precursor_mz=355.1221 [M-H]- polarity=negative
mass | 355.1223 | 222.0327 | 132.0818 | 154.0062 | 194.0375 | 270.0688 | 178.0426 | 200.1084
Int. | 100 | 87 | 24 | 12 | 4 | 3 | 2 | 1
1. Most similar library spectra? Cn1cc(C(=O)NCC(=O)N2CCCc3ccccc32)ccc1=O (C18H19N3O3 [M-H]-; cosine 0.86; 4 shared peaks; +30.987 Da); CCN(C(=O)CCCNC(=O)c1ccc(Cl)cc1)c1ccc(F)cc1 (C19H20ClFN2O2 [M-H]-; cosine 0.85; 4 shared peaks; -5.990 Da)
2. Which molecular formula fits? C20H21ClN2O2
3. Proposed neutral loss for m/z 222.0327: C9H11N
4. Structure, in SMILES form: O=C(CCCNC(=O)c1ccc(Cl)cc1)Nc1ccc2c(c1)CCC2
5. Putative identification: 4-[(4-chlorophenyl)formamido]-N-(2,3-dihydro-1H-inden-5-yl)butanamide
6. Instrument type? Bruker timsTOF Pro 2
7. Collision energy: 20 eV
8. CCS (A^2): 190.6
